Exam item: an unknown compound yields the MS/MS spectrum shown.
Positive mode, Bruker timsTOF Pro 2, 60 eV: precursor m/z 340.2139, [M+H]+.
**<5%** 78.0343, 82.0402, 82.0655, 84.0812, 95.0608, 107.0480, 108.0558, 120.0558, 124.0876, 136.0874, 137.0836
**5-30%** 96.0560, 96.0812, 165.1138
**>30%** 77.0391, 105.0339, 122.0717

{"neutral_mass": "339.2059", "precursor_ion": "C19H26N5O+", "fragments": "165.1138 C8H13N4+, 122.0717 C6H8N3+, 105.0339 C7H5O+, 96.0560 C4H6N3+, 77.0391 C6H5+", "diagnostic_ions": "105.0339 = benzoyl; 77.0391 = phenyl", "formula": "C19H25N5O", "rdbe": "10", "groups": "amide, tertiary amine, benzene ring, piperidine, pyrrolidine", "smiles": "C1(CN2CCCC(c3nnc[nH]3)C2)CCN(C(=O)c2ccccc2)C1", "name": "1-[(1-benzoylpyrrolidin-3-yl)methyl]-3-(4H-1,2,4-triazol-3-yl)piperidine"}
